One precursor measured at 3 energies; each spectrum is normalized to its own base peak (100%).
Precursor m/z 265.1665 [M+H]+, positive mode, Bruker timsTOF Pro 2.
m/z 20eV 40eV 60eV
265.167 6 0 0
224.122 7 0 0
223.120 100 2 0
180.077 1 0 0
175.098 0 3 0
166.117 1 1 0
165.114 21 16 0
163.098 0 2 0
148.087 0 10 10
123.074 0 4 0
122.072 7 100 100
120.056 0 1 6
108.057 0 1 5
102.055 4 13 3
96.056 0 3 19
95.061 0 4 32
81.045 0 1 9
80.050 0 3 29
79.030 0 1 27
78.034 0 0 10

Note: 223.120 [C10H15N4O2+] is the top peak at low CE, replaced by 122.072 [C6H8N3+] once the energy is high.
formula	C13H20N4O2
name	2-(propan-2-yloxy)-1-[4-(pyrimidin-2-yl)piperazin-1-yl]ethan-1-one
smiles	CC(C)OCC(=O)N1CCN(c2ncccn2)CC1
